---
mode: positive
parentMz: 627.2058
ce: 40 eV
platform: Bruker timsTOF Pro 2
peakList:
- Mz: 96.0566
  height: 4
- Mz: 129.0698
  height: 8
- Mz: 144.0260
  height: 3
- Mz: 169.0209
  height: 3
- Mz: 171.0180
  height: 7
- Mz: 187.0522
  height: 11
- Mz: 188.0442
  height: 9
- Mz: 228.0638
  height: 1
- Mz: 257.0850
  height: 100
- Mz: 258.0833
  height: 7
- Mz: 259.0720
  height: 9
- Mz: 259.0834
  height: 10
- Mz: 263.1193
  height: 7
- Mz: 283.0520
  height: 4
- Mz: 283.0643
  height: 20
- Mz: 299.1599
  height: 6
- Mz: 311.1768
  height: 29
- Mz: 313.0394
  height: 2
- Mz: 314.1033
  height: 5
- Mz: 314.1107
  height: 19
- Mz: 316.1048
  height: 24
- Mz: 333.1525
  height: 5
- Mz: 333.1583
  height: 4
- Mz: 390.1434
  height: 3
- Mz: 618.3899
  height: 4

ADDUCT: [2M+H]+
FORMULA: C14H17ClFN3O2
FRAGMENTS: 283.0643 C13H13ClFN2O2+; 257.0850 C12H15ClFN2O+
RDBE: 7
GROUPS: amide, urea, benzene ring, aryl fluoride, aryl chloride
SMILES: c1cc(C2CC2NC(=O)CCNC(=O)NC)cc(F)c1Cl
